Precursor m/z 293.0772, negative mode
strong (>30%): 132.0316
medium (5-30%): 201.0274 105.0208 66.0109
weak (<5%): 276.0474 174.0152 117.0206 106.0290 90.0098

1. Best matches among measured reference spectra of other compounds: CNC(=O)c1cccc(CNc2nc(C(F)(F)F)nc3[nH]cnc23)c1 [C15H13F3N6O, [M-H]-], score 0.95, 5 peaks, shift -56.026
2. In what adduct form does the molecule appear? [M-H]-
3. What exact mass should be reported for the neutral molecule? 294.0841
4. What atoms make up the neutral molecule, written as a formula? C12H9F3N6
5. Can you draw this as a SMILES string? FC(F)(F)c1nc(NCc2cccnc2)c2nc[nH]c2n1
6. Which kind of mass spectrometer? Bruker timsTOF Pro 2
7. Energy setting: 60 eV
8. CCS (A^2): 160.5
